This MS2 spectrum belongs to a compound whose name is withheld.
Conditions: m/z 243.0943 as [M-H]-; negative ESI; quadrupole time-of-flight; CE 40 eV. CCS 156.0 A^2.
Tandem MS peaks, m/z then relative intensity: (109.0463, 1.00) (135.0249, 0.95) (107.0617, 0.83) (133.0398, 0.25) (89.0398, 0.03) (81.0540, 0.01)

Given [M-H]-, one obtains M = 243.0943 + 1.0073 = 244.1016 Da.
Taking C14H13FN2O from the 14 candidates at 10 ppm (+1.6 ppm error, RDBE 9).
Fragment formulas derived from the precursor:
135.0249 C8H4FO-, loss of C6H8N2
133.0398 C7H5N2O-, loss of C7H7F
109.0463 C7H6F-, loss of C7H6N2O
107.0617 C6H7N2-, loss of C8H5FO
89.0398 C7H5-, loss of C7H7FN2O
Rough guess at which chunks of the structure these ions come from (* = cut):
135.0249 *C(=O)Cc1ccc(F)cc1
133.0398 *C(=O)Nc1cnccc1C
109.0463 *Cc1ccc(F)cc1
107.0617 *Nc1cnccc1C
Correct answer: C(C(=O)Nc1cnccc1C)c1ccc(F)cc1 with formula C14H13FN2O
